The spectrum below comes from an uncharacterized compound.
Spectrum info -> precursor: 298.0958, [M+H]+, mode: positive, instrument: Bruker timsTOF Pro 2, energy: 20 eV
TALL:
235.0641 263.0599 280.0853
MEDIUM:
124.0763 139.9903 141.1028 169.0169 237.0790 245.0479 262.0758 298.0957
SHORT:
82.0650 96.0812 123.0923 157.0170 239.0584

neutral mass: 297.0880
precursor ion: C13H17ClN3O3+
fragments: 280.0853 C13H15ClN3O2+; 263.0599 C13H12ClN2O2+; 262.0758 C13H13ClN3O+; 235.0641 C12H12ClN2O+; 169.0169 C7H6ClN2O+; 141.1028 C7H13N2O+; 139.9903 C6H3ClNO+; 124.0763 C7H10NO+
neutral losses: H2O (water) to 280.0853, H4O2 (two waters) to 262.0758
formula: C13H16ClN3O3
rdbe: 7
groups: amide, alcohol, pyridine, piperidine, aryl chloride
name: 2-[1-(5-chloropyridine-2-carbonyl)-3-hydroxypiperidin-3-yl]acetamide
smiles: NC(=O)CC1(O)CCCN(C(=O)c2ccc(Cl)cn2)C1
